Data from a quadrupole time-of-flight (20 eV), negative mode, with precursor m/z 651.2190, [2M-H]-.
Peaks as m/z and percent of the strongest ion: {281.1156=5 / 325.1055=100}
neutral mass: 326.1127
fragments: 325.1055 C15H13N6O3-; 281.1156 C14H13N6O-
formula: C15H14N6O3
rdbe: 12
groups: carboxylic acid; amide; benzene ring; pyrazole
smiles: C(Cn1cncn1)C(=O)Nc1cccc(-n2ccc(C(=O)O)n2)c1
